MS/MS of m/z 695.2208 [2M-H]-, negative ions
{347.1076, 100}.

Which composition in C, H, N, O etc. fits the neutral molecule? C17H20N2O4S
Which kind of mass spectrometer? Bruker timsTOF Pro 2
Which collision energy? 20 eV
CCS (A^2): 236.1
